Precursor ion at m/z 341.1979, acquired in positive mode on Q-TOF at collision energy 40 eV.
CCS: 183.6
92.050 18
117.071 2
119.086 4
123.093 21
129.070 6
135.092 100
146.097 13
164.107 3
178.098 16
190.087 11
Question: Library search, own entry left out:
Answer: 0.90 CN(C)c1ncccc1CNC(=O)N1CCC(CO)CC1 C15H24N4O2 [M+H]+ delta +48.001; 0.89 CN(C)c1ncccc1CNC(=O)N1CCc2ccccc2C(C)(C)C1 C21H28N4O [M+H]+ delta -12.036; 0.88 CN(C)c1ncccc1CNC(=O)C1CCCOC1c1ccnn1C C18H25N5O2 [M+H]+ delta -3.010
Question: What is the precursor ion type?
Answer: [M+H]+
Question: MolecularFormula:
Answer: C19H24N4O2
Question: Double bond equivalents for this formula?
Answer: 10
Question: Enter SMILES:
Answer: CN(C)c1ncccc1CNC(=O)N1CCc2ccccc2C1CO
